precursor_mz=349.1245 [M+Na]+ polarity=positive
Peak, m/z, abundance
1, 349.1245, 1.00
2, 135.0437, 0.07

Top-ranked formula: C15H17F3N4O
What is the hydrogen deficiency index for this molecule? 8
Present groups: amide; benzene ring; trifluoromethyl
Please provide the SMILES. Cc1nc(NC(=O)C(C)(C)c2cccc(C(F)(F)F)c2)nn1C
Molecule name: N-(1,5-dimethyl-1H-1,2,4-triazol-3-yl)-2-methyl-2-[3-(trifluoromethyl)phenyl]propanamide
Which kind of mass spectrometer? Orbitrap ID-X
CE: stepped or merged NCE 20/30/60
